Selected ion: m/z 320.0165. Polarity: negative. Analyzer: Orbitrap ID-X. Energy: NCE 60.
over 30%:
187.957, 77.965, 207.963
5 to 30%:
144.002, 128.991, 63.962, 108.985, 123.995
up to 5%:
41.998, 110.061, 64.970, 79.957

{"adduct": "[M-H]-", "neutral_mass": "321.0238", "precursor_ion": "C12H12ClFNO4S-", "fragments": "187.957 C6H3ClNO2S-; 128.991 C6H3ClF-; 77.965 NO2S-", "formula": "C12H13ClFNO4S", "rdbe": "6", "groups": "carboxylic acid; sulfonamide; benzene ring; aryl fluoride; aryl chloride", "name": "rac-(1R,3S)-3-(4-chloro-2-fluorobenzenesulfonamido)cyclopentane-1-carboxylic acid", "smiles": "O=C(O)C1CCC(NS(=O)(=O)c2ccc(Cl)cc2F)C1"}
